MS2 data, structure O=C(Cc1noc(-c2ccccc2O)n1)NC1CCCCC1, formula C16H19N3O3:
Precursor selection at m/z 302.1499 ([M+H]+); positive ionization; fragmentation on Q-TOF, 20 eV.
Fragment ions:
83.0857;4 | 100.0511;7 | 121.0292;16 | 175.0507;3 | 177.0664;32 | 182.1292;4 | 202.0618;5 | 203.0458;19 | 220.0722;100 | 302.1501;60
CCS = 176.0
